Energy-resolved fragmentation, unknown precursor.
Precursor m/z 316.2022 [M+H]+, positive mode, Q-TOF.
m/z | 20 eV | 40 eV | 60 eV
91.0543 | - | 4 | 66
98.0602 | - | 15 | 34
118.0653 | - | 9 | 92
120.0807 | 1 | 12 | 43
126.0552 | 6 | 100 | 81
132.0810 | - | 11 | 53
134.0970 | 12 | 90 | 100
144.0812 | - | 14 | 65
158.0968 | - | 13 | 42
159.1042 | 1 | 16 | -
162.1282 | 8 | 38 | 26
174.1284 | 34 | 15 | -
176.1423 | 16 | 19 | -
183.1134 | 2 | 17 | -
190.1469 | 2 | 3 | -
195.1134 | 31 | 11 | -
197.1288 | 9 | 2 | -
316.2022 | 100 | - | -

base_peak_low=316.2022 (C18H26N3O2+); base_peak_high=134.0970 (C9H12N+)
Q: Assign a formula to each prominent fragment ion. 195.1134 C10H15N2O2+, 183.1134 C9H15N2O2+, 176.1423 C12H18N+, 174.1284 C12H16N+, 162.1282 C11H16N+, 159.1042 C11H13N+, 158.0968 C11H12N+, 144.0812 C10H10N+. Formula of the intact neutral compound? C18H25N3O2. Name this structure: 1-[2-(3-ethyl-1-methyl-2,3,4,5-tetrahydro-1H-1,4-benzodiazepin-4-yl)ethyl]pyrrolidine-2,5-dione. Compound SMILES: CCC1CN(C)c2ccccc2CN1CCN1C(=O)CCC1=O.
